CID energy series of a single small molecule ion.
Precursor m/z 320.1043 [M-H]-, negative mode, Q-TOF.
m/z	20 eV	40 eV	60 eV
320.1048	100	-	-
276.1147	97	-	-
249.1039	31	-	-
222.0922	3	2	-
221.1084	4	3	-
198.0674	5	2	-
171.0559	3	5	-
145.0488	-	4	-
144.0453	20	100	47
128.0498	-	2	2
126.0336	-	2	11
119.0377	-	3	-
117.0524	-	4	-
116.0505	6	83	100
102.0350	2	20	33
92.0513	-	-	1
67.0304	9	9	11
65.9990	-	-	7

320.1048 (C18H14N3O3-) is most intense at low collision energy but is overtaken by 116.0505 (C8H6N-) at high collision energy.
1. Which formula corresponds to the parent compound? C18H15N3O3
2. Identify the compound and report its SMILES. O=C(O)c1ccc(C(=O)NCc2ccccc2-n2cccn2)cc1
